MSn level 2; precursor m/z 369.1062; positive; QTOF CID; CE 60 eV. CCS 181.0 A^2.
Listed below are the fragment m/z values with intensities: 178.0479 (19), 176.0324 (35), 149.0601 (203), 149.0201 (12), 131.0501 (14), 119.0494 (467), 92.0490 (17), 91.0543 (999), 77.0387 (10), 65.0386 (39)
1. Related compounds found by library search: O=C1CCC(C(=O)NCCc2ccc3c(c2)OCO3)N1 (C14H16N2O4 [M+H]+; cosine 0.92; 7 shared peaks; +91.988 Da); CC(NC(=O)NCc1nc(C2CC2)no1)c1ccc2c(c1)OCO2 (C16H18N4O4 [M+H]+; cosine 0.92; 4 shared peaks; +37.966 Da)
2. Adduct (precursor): [M+H]+
3. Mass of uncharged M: 368.0984
4. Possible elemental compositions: C15H18ClFN6S (+0.8 ppm), C17H15F3N2O4 (+1.4 ppm), C12H18F2N4O5S (+6.3 ppm), C15H13ClN10 (-6.5 ppm); 140 CHNOPSFCl formulas within 10 ppm
5. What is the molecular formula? C17H15F3N2O4
6. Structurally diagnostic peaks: 91.0543 = benzyl/tropylium
7. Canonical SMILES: O=C(NCCc1ccc2c(c1)OCO2)Nc1ccc(OC(F)(F)F)cc1
8. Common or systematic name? 3-[2-(1,3-dioxaindan-5-yl)ethyl]-1-[4-(trifluoromethoxy)phenyl]urea
